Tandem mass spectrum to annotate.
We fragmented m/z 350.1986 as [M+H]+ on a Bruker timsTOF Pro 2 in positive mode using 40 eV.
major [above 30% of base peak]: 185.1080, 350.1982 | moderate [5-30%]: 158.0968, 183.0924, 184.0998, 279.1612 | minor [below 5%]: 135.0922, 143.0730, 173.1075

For [M+H]+ the neutral molecule weighs 350.1986 - 1.0073 = 349.1913.
Considering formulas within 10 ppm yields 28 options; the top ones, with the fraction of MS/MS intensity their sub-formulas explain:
C17H24FN5O2 -0.2 ppm, 94%
C18H28N3O2P -1.7 ppm, 100%
C20H23N5O +3.0 ppm, 100%
Parsimony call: C20H23N5O (+3.0 ppm, RDBE 12) beats C18H28N3O2P, which covers the fragments equally but needs more heteroatom kinds.
Major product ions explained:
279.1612 C17H19N4+, loss of C3H5NO
185.1080 C12H13N2+, loss of C8H11N3O
184.0998 C12H12N2+, loss of C8H12N3O
183.0924 C12H11N2+, loss of C8H13N3O
173.1075 C11H13N2+, loss of C9H11N3O
158.0968 C11H12N+, loss of C9H12N4O
Matched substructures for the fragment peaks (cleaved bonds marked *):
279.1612 *C(CN(*)c1c(C)c(C)nc2ccccc12)c1cnn(C)c1
173.1075 *N(*)c1c(C)c(C)nc2ccccc12
158.0968 *c1c(C)c(C)nc2ccccc12
The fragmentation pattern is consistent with Cc1nc2ccccc2c(N2CC(C(N)=O)C(c3cnn(C)c3)C2)c1C, formula C20H23N5O.
Note: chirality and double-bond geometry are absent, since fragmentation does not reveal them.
